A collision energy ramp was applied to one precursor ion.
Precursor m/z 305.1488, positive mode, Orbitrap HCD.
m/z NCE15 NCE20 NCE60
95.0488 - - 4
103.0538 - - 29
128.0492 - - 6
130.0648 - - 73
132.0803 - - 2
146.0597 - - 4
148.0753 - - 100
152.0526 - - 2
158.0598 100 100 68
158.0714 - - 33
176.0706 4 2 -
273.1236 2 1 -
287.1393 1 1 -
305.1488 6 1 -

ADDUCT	[M+H]+
FRAGMENTS	158.0598 C10H8NO+, 130.0648 C9H8N+
FORMULA	C16H20N2O4
SMILES	C(C)(COC)(CC(=O)O)NC(=O)c1cccc2c1ccn2C
